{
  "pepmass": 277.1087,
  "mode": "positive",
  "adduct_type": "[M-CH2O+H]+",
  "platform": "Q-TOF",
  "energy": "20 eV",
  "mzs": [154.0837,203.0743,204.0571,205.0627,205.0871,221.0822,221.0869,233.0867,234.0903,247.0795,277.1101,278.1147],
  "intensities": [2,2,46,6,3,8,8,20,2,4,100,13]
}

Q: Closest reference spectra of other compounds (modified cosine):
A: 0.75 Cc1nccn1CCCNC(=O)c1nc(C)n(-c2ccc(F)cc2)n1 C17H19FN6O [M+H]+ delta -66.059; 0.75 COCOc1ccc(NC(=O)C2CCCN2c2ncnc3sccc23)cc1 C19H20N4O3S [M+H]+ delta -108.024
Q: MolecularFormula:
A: C14H15FN4O3
Q: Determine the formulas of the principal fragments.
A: 221.0822 C13H9N4+; 205.0871 C10H10FN4+; 204.0571 C10H7FN3O+
Q: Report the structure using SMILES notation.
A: Cc1nc(C(=O)NCC2COCO2)nn1-c1ccc(F)cc1
